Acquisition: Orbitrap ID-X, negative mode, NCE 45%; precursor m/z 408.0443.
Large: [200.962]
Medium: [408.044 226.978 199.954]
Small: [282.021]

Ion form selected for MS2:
[M-H]-
Mass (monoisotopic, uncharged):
409.0515
PRECURSOR_FORMULA:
C19H17Cl3N3O-
Top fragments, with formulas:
282.021 C12H10Cl2N3O-, 226.978 C9H5Cl2N2O-, 200.962 C7H3Cl2N2O-
Annotate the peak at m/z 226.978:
C9H5Cl2N2O-
Single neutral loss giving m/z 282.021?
C7H7Cl
Give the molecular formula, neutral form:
C19H18Cl3N3O
IHD?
11
Structural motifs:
tertiary amine, benzene ring, piperidine, imidazole, aryl chloride
2D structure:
O=c1[nH]c2cc(Cl)c(Cl)cc2n1C1CCN(Cc2ccc(Cl)cc2)CC1
